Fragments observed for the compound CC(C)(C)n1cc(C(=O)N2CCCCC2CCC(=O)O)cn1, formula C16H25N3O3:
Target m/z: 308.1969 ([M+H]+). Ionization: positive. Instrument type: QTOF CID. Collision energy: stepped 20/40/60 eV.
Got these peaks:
95.025:100 140.108:35 151.087:46 158.118:5 252.135:3 308.197:35
